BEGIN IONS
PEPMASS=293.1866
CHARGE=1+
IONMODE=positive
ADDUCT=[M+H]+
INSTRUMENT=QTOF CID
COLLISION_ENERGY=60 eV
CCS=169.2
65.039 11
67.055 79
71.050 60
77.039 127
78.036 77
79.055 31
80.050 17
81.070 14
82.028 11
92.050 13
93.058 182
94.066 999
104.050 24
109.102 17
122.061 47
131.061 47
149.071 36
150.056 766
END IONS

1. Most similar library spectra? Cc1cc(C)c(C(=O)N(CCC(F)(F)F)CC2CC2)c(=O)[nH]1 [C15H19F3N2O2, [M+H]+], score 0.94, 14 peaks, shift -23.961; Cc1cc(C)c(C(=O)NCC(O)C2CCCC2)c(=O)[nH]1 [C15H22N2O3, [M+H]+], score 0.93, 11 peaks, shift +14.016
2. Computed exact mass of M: 292.1787
3. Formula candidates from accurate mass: C16H24N2O3 (+2.2 ppm), C14H26F2N2S (+2.9 ppm), C10H25N6O2P (+5.7 ppm); 13 CHNOPSFCl formulas within 10 ppm
4. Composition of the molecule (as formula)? C16H24N2O3
5. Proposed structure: Cc1cc(C)c(C(=O)NC(C)CCC2CCCO2)c(=O)[nH]1
